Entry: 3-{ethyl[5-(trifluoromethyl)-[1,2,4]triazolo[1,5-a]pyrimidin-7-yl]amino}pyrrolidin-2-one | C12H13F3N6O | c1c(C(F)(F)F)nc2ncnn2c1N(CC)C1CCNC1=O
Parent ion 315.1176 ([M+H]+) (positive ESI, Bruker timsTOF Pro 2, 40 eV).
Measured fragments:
s [30-100%]: 230.0654 [C8H7F3N5+]
m [5-30%]: 287.0870 [C10H10F3N6O+] 204.0502 [C6H5F3N5+] 203.0548 315.1185 [C12H14F3N6O+] 216.0502 [C7H5F3N5+] 232.0814 [C8H9F3N5+]
w [0-5%]: 258.0968 [C10H11F3N5+] 184.0441
